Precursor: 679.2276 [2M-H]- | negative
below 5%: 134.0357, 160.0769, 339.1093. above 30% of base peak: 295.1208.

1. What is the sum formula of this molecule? C17H16N4O4
2. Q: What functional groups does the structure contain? carboxylic acid; amide; benzene ring; pyridine
3. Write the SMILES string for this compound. O=C(O)Cc1cccc(NC(=O)CCn2nc3ccccn3c2=O)c1
4. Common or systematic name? 2-[3-(3-{3-oxo-2H,3H-[1,2,4]triazolo[4,3-a]pyridin-2-yl}propanamido)phenyl]acetic acid
5. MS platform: Bruker timsTOF Pro 2
6. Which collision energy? 40 eV
7. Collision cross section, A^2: 237.3
